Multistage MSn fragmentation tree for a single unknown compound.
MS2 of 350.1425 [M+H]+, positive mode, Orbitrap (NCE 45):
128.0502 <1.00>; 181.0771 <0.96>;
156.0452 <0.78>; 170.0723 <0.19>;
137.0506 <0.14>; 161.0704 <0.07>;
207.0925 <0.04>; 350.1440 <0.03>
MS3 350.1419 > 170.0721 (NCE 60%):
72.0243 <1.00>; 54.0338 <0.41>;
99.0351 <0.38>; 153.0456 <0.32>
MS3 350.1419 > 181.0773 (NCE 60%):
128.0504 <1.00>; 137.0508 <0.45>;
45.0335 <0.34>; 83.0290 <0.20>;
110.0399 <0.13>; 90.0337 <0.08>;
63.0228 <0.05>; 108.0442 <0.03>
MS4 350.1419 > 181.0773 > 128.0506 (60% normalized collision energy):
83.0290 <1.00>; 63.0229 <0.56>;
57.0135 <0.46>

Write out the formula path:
C16H18F2N5O2+ -(C9H9FN2O)-> C7H9FN3O+
C16H18F2N5O2+ -(C7H8FN3O)-> C9H10FN2O+ -(C3H3N)-> C6H7FNO+
Formula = C16H17F2N5O2
Smiles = Cc1cc(C(=O)N2CCN(c3nc(C)c(F)c(=O)[nH]3)CC2)ncc1F
